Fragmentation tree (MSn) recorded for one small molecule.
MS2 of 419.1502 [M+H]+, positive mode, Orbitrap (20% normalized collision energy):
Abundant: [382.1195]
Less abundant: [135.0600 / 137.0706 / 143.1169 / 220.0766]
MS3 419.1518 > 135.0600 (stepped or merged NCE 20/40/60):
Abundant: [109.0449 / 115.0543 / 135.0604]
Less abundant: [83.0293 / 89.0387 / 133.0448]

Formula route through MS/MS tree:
C23H20FN4O3+ -(C14H12N4O3)-> C9H8F+
formula: C23H19FN4O3
smiles: C#CCNC(=O)c1cccc(-c2noc(C3CC(=O)N(C)C3c3ccc(F)cc3)n2)c1
